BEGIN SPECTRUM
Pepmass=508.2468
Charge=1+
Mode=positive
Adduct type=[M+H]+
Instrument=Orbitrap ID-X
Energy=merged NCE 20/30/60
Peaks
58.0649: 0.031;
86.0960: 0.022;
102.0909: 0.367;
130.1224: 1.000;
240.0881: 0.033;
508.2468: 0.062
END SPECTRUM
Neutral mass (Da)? 507.2394. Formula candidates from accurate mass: C26H30FN7O3 (+0.2 ppm), C28H33F4NO3 (-0.3 ppm), C19H40Cl2FN5O5 (+0.9 ppm), C28H34ClN5O2 (-1.1 ppm), C22H38FN3O7S (-3.8 ppm); 113 CHNOPSFCl formulas within 5 ppm. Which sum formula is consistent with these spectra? C26H30FN7O3. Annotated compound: barasertib-HQPA. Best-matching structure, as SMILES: c1(CC(=O)Nc2cccc(F)c2)cc(Nc2ncnc3cc(OCCCN(CC)CCO)ccc23)n[nH]1.
